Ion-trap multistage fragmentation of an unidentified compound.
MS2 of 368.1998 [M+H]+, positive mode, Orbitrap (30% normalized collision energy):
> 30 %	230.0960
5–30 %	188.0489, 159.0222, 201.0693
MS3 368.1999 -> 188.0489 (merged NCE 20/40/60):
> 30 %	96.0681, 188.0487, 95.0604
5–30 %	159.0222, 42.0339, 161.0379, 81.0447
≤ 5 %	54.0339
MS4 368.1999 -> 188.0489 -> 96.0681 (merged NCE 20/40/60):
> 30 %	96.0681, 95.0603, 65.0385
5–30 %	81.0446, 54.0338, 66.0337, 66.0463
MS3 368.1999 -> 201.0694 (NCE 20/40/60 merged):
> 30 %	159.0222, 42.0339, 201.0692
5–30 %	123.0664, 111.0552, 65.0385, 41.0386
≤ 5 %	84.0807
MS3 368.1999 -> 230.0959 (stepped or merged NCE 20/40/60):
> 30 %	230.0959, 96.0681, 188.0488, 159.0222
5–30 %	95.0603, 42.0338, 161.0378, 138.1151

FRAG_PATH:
C18H30N3O3S+ -(C12H20O)-> C6H10N3O2S+ -(CH2NO2S)-> C5H8N2+
C18H30N3O3S+ -(C10H17NO)-> C8H13N2O2S+
C18H30N3O3S+ -(C9H14O)-> C9H16N3O2S+
Formula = C18H29N3O3S
Name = 1-cyclopropyl-2-{[3,5-dimethyl-1-(propan-2-yl)-1H-pyrazol-4-yl]sulfonyl}-7-oxa-2-azaspiro[3.5]nonane
Smiles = Cc1nn(C(C)C)c(C)c1S(=O)(=O)N1CC2(CCOCC2)C1C1CC1
